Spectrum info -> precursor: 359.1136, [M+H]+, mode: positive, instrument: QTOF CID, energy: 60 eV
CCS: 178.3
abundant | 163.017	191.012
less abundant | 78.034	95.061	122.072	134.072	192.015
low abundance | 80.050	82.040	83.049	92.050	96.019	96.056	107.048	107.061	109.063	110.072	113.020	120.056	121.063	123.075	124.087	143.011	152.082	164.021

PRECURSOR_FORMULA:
C15H15F4N4O2+
Base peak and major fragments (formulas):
191.012 C8H3F4O+, 163.017 C7H3F4+, 134.072 C7H8N3+, 82.040 C3H4N3+, 78.034 C5H4N+
Peak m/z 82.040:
C3H4N3+
Formula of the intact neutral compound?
C15H14F4N4O2
Deduced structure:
O=C(NCC1CCOC1c1ncn[nH]1)c1cccc(C(F)(F)F)c1F
Best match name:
2-fluoro-N-{[(2S,3S)-2-(1H-1,2,4-triazol-5-yl)oxolan-3-yl]methyl}-3-(trifluoromethyl)benzamide
